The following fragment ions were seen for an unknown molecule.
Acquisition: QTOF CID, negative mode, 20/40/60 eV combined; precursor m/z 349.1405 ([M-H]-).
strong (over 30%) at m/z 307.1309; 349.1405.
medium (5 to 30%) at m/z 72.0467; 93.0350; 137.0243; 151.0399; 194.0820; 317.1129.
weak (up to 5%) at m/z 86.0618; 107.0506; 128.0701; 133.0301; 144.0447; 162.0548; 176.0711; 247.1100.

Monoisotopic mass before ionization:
350.1478
Which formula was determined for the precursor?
C17H21N2O6-
Q: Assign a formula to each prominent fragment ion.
307.1309 C15H19N2O5-; 137.0243 C7H5O3-; 72.0467 C3H6NO-
Deduce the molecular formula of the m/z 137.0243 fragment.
C7H5O3-
In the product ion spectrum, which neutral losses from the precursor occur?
C2H2O (ketene) to 307.1309
Molecular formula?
C17H22N2O6
RDB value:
8
Can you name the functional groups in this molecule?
carboxylic acid; amide; methoxy; benzene ring; morpholine
Give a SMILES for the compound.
COc1ccccc1C(=O)N1CCOC(CN(CC(=O)O)C(C)=O)C1
Which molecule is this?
2-(N-{[4-(2-methoxybenzoyl)morpholin-2-yl]methyl}acetamido)acetic acid
